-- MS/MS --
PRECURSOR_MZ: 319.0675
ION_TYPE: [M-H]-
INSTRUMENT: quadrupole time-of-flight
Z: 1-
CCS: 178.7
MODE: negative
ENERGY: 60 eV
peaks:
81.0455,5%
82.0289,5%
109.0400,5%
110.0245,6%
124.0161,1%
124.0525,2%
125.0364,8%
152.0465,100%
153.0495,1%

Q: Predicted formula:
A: C14H13FN4O2S
Q: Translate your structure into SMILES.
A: O=C1CCC(C(=O)Nc2nnc(Cc3cccc(F)c3)s2)N1
